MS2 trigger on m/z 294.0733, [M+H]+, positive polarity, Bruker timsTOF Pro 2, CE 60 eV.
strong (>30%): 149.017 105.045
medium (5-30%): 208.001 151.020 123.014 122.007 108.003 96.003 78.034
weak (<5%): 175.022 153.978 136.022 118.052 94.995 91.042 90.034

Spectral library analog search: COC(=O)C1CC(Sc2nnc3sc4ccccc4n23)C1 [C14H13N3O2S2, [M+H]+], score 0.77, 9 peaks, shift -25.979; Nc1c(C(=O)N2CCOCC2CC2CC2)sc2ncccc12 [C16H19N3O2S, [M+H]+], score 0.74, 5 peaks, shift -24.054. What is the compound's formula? C13H15N3OS2. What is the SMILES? CC(C)(CO)CSc1nnc2sc3ccccc3n12.
